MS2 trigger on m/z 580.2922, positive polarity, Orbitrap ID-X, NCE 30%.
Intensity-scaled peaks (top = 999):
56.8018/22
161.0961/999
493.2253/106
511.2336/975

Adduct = [M+H]+
Candidate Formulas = C34H37N5O4 (+0.6 ppm), C26H53Cl2FNO3PS (+0.8 ppm), C28H42ClN5O6 (+4.4 ppm); 164 CHNOPSFCl formulas within 5 ppm
Formula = C34H37N5O4
Fragments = 493.2253 C30H29N4O3+, 161.0961 C11H13O+
Class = Benzene and substituted derivatives / Anilides
Smiles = Cc1c(NC(=O)c2ccc(C(C)(C)C)cc2)cccc1-c1cn(C)c(=O)c(Nc2ccc(C(=O)N3CCOCC3)cc2)n1
